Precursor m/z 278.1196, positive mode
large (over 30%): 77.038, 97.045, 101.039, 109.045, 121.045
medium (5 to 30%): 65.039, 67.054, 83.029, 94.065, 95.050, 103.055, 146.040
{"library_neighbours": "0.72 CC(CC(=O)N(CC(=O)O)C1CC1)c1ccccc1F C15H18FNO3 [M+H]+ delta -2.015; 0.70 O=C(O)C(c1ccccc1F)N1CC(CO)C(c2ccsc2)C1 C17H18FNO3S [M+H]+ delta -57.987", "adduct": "[M+H]+", "formula": "C15H16FNO3", "groups": "carboxylic acid, amide, benzene ring, aryl fluoride", "smiles": "c1cc(F)ccc1C(CNC(=O)C1CC12CC2)C(=O)O", "instrument": "Bruker timsTOF Pro 2", "collision_energy": "60 eV", "ccs": "160.2"}
